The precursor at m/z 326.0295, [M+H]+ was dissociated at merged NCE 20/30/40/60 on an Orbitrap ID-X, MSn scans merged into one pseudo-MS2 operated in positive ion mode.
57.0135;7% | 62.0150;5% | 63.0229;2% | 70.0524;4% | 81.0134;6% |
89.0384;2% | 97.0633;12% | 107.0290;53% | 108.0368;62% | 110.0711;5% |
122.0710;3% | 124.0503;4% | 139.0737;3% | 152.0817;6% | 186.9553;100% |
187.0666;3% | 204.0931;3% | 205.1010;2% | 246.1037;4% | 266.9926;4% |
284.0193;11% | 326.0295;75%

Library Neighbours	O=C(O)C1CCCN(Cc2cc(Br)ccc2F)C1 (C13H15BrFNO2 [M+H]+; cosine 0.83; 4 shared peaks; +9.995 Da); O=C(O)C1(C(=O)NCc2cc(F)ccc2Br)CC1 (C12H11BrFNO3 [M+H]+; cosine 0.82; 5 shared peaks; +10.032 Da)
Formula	C13H13BrFN3O
Smiles	CC(=O)N(Cc1cc(F)ccc1Br)c1cnn(C)c1
